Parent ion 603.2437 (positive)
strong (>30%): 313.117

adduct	[2M+Na]+
formula	C15H18N2O4
fragments	313.117 C15H18N2NaO4+
instrument	Bruker timsTOF Pro 2
collision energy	stepped 20/40/60 eV
ccs	234.6
